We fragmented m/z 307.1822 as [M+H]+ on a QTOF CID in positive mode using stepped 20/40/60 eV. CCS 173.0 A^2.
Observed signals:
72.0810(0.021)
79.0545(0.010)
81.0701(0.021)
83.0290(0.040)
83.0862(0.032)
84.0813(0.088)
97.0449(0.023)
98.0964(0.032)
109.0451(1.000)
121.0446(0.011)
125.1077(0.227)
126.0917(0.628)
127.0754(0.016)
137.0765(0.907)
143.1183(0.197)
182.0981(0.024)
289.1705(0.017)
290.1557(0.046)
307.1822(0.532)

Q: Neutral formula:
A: C17H23FN2O2
Q: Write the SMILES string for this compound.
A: CC(C)(C(=O)NC1CCC(=O)NC1(C)C)c1cccc(F)c1
